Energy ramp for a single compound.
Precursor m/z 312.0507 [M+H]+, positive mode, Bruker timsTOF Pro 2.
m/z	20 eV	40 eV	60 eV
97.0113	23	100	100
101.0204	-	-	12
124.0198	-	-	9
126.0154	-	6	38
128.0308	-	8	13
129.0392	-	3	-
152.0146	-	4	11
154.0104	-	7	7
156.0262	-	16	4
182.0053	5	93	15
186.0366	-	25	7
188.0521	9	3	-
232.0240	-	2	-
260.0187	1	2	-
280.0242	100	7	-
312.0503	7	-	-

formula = C14H11F2NO3S
smiles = COC(=O)c1cc(NC(=O)Cc2ccsc2)c(F)cc1F
